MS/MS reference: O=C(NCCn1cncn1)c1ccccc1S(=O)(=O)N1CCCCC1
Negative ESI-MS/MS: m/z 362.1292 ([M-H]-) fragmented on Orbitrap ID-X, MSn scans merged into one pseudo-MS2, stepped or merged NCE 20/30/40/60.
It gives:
41.9983  27 [CNO-]
63.9623  97 [O2S-]
64.9699  24 [HO2S-]
68.0252  60 [C2H2N3-]
137.0467  47 [C5H5N4O-]
141.0015  100 [C6H5O2S-]
224.0749  80 [C11H14NO2S-]
362.1288  44 [C16H20N5O3S-]
